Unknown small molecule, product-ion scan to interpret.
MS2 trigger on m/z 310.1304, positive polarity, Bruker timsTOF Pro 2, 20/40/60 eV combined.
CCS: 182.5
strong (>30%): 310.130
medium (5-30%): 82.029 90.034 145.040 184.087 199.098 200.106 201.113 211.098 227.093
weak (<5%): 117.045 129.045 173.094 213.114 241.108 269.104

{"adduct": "[M+H]+", "formula": "C16H15N5O2", "groups": "amide, benzene ring", "smiles": "Cc1cc(C(=O)Nc2cccc(-c3nc(C4CC4)n[nH]3)c2)on1"}
